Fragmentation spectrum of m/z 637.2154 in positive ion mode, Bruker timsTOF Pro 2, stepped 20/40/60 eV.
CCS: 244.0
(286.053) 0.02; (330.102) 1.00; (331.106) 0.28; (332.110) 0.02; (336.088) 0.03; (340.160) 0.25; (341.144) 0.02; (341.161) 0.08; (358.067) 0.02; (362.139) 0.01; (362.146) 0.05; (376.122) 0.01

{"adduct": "[2M+Na]+", "formula": "C15H15F2N3O2", "fragments": "330.102 C15H15F2N3NaO2+"}
